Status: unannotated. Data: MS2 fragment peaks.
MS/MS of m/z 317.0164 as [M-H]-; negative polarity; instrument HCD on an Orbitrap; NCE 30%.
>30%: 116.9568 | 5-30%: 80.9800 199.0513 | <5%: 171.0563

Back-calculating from [M-H]-, 317.0164 + 1.0073 yields a neutral mass of 318.0237 Da.
Candidates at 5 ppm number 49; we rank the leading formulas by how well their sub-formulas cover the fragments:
C8H11ClN8S2 0.0 ppm, 100%
C15H11ClN2O2S +2.2 ppm, 100%
C14H11N2O3PS +2.8 ppm, 100%
The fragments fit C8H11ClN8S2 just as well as C15H11ClN2O2S, but the true formula is C15H11ClN2O2S (+2.2 ppm, RDBE 11).
Explaining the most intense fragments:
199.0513 C11H7N2O2-, loss of C4H3ClS
116.9568 C4H2ClS-, loss of C11H8N2O2
80.9800 C4HS-, loss of C11H9ClN2O2
Which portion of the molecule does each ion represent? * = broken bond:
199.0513 *C(=O)NCc1cncc(-c2ccoc2)c1
116.9568 *c1ccc(Cl)s1
80.9800 *c1ccc(*)s1
This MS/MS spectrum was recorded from O=C(NCc1cncc(-c2ccoc2)c1)c1ccc(Cl)s1, which has the formula C15H11ClN2O2S.
